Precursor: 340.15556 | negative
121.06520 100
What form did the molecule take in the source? [M-H]-. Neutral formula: C20H23NO4. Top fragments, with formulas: 121.06520 C8H9O-. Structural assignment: COC(=O)c1cccc(NC(=O)CCCOc2ccc(C)cc2C)c1. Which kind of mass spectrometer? Orbitrap ID-X. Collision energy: 20% (normalized).
